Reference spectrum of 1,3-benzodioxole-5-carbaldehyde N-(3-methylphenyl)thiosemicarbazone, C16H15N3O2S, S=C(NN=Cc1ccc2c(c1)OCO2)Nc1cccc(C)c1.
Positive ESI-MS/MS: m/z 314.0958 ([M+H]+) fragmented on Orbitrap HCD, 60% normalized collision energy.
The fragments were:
<peaks>
65.038/60
93.057/30
108.081/100
121.028/37
148.039/91
149.034/42
149.047/83
150.055/49
</peaks>
